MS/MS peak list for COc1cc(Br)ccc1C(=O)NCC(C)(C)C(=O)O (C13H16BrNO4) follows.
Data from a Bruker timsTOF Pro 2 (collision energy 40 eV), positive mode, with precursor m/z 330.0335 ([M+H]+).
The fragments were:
154.9494(7)  169.9367(5)  197.9314(2)  212.9549(100)
